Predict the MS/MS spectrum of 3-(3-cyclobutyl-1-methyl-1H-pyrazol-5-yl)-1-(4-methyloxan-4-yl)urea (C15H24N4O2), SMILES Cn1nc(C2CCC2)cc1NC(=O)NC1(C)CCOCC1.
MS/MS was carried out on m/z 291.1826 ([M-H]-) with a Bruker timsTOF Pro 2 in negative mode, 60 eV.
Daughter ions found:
{"mz": [107.0492, 122.0721, 120.0559, 150.1028, 135.0801],
 "intensity": [100, 86, 14, 10, 4],
 "ion": ["C7H7O-", "C6H8N3-", "C6H6N3-", "C8H12N3-", ""]}
CCS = 182.3
